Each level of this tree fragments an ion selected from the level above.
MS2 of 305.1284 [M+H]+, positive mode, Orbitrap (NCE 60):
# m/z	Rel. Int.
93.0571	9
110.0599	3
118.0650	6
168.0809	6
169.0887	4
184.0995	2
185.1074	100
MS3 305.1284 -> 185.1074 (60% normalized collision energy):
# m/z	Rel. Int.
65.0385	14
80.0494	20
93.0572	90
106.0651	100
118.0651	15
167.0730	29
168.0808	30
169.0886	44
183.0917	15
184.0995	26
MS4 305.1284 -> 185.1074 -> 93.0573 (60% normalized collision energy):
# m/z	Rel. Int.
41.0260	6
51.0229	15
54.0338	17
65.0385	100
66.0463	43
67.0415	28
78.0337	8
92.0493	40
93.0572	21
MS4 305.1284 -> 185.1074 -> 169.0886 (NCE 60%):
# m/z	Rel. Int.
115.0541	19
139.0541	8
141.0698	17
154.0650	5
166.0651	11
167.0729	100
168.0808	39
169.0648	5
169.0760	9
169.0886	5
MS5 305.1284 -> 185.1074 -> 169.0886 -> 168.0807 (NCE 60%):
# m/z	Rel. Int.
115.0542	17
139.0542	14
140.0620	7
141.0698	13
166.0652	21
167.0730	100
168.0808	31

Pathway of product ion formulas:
C19H17N2O2+ -(C7H4O2)-> C12H13N2+ -(C6H6N)-> C6H7N+
C19H17N2O2+ -(C7H4O2)-> C12H13N2+ -(H2N)-> C12H11N+ -(H)-> C12H10N+
What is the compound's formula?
C19H16N2O2
Give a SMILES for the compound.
O=C(Nc1ccc(Cc2ccncc2)cc1)c1ccccc1O
Chemical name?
2-hydroxy-N-[4-(pyridin-4-ylmethyl)phenyl]benzamide
